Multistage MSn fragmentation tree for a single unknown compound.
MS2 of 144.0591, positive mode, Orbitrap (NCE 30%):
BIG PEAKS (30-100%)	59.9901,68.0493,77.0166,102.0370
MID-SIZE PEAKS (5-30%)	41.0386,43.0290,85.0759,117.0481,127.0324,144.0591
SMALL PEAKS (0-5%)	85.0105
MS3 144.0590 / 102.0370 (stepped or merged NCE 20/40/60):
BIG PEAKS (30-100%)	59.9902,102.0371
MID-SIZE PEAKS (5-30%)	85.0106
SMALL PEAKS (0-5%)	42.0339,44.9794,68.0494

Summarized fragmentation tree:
C5H10N3S+, minus CH2N2 gives C4H8NS+
{"adduct": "[M+H]+", "formula": "C5H9N3S", "class": "Isothioureas", "smiles": "N#CCCCSC(=N)N", "name": "Kevetrin"}
